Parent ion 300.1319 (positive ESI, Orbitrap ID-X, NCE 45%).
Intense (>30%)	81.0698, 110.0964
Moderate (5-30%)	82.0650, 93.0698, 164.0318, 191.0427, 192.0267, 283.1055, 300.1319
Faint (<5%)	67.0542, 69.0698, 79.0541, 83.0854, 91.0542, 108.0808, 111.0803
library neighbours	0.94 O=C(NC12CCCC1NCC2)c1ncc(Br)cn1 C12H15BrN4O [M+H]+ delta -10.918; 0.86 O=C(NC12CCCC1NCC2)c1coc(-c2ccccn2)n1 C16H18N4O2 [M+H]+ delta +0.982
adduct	[M+H]+
candidate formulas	C9H22N3O6P (0.0 ppm), C14H16F3N3O (+0.3 ppm), C12H13N9O (+1.1 ppm), C13H27Cl2NS (+1.7 ppm), C9H14FN9O2 (-2.8 ppm); 16 CHNOPSFCl formulas within 5 ppm
formula	C14H16F3N3O
fragments	191.0427 C7H6F3N2O+; 110.0964 C7H12N+; 93.0698 C7H9+; 82.0650 C5H8N+; 81.0698 C6H9+
smiles	O=C(NC12CCCC1NCC2)c1cc(C(F)(F)F)ccn1
